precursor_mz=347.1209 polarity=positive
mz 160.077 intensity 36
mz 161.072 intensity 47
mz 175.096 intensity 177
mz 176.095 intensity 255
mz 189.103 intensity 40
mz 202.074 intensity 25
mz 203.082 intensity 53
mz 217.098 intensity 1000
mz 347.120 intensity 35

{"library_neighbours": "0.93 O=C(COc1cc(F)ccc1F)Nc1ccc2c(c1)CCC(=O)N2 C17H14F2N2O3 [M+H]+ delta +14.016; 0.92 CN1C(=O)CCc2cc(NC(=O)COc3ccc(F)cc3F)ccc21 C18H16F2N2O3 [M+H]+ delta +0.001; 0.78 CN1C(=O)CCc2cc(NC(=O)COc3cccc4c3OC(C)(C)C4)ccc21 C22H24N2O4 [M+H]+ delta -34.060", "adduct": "[M+H]+", "neutral_mass": "346.1129", "formula": "C18H16F2N2O3", "precursor_ion": "C18H17F2N2O3+", "fragments": "203.082 C11H11N2O2+", "groups": "amide, lactam, benzene ring, aryl fluoride", "smiles": "CN1C(=O)CCc2cc(NC(=O)COc3ccc(F)c(F)c3)ccc21", "instrument": "Bruker timsTOF Pro 2", "collision_energy": "40 eV", "ccs": "190.7"}
